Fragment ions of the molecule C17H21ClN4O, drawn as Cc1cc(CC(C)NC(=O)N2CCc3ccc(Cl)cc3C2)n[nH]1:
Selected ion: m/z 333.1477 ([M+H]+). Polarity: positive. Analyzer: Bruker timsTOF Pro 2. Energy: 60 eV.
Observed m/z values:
strong (>30%): 95.0608 [C5H7N2+] 123.0925 [C7H11N2+] 176.0274 [C10H7ClN+]
medium (5-30%): 83.0609 [C4H7N2+] 103.0549 [C8H7+] 115.0553 [C9H7+] 116.0629 [C9H8+] 117.0590 [C8H7N+] 130.0659 [C9H8N+] 132.0814 [C9H10N+] 133.0896 [C9H11N+] 139.0317 [C8H8Cl+] 140.0504 [C10H6N+] 141.0579 [C10H7N+] 149.0166 [C9H6Cl+] 151.0318 [C9H8Cl+] 159.0688 168.0585 [C9H11ClN+]
weak (<5%): 132.0573 150.0115 [C8H5ClN+]
Collision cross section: 184.5
